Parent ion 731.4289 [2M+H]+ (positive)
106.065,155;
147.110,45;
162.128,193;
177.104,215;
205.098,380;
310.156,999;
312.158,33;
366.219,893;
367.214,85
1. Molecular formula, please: C22H27N3O2
2. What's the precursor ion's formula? C44H55N6O4+
3. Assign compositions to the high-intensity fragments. 366.219 C22H28N3O2+, 310.156 C18H20N3O2+, 205.098 C11H13N2O2+
4. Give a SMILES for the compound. CCC(C)c1ccccc1N1CC(C(=O)NCc2ccc(C)nc2)CC1=O
5. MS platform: Bruker timsTOF Pro 2
6. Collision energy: 60 eV
7. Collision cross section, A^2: 260.3
